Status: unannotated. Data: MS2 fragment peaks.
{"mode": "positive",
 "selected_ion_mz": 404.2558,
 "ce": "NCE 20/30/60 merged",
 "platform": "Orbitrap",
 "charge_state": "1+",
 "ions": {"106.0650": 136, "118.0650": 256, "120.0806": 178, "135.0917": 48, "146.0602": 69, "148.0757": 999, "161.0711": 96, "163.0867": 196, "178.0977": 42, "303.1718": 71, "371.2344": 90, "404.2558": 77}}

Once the [M+H]+ adduct is accounted for, M = 404.2558 - 1.0073 = 403.2485 Da.
Even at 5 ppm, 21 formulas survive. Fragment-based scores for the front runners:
C15H33N9O2S +1.8 ppm, 92%
C20H30FN7O -2.6 ppm, 93%
C22H33N3O4 +3.5 ppm, 93%
C20H35F2N3OS +4.1 ppm, 85%
Coverage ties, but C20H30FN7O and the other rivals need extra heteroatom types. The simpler C22H33N3O4 is right (+3.5 ppm; RDBE 8).
So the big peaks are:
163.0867 C9H11N2O+, loss of C13H23NO3
148.0757 C9H10NO+, loss of C13H24N2O3
120.0806 C8H10N+, loss of C14H24N2O4
118.0650 C8H8N+, loss of C14H26N2O4
106.0650 C7H8N+, loss of C15H26N2O4
Annotation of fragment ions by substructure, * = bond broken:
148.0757 *Cc1ccc(CCC(*)=O)nc1
120.0806 *CCc1ccc(C*)cn1
118.0650 *CCc1ccc(C*)cn1
The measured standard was HDAC-IN-3 (C22H33N3O4), SMILES O=C(CCc1ccc(CNC(C(=O)OC2CCCC2)C2CCCCC2)cn1)NO.
